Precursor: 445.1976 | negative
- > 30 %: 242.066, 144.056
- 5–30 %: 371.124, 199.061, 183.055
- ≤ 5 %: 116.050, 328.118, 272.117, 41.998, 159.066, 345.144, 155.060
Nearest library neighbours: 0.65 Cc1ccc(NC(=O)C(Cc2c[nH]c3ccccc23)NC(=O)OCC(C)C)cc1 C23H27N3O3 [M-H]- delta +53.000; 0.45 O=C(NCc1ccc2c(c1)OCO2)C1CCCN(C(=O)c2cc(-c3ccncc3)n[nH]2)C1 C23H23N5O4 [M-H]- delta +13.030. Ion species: [M-H]-. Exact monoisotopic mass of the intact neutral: 446.2066. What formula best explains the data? C24H26N6O3. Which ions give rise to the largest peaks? 371.124 C20H15N6O2-; 242.066 C11H8N5O2-; 144.056 C8H6N3-. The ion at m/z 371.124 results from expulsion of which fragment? C4H10O. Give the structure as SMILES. CC(C)(C)OC(=O)NC(Cc1c[nH]c2ccccc12)C(=O)NNc1ncnc2ccccc12. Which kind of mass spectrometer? Orbitrap ID-X. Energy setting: NCE 30%.
